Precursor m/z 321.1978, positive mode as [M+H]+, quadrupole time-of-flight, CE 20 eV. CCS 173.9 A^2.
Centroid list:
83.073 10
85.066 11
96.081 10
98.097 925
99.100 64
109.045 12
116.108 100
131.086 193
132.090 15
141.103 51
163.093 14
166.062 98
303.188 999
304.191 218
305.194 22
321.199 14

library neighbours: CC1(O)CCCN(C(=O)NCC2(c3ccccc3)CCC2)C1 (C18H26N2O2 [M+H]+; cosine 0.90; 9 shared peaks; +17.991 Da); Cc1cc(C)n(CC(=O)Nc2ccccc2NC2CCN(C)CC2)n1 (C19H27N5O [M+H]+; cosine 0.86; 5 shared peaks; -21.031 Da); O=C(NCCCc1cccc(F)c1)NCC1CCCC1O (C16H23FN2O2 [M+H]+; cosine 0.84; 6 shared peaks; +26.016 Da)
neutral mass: 320.1900
formula: C18H25FN2O2
groups: alcohol, urea, benzene ring, aryl fluoride
smiles: C1(CNC(=O)N(C)CC(O)C2CC2)(c2ccc(F)cc2)CCC1
